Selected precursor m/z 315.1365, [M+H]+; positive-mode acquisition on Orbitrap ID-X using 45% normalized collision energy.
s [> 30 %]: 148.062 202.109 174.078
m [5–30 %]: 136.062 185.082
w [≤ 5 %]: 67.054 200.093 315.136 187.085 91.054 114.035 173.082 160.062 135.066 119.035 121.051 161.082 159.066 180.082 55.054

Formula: C15H15FN6O
Smiles: Fc1ccc(OCC2CCN(c3ncnc4nc[nH]c34)C2)nc1
